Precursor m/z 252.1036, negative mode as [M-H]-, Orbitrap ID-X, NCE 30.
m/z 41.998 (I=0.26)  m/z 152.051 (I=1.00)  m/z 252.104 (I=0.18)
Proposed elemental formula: C13H16FNO3. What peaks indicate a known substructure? 41.998 = cyanate. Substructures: carboxylic acid; amide; benzene ring; aryl fluoride. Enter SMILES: C(=O)(NCC(C)(C)C(=O)O)c1ccc(F)cc1C.
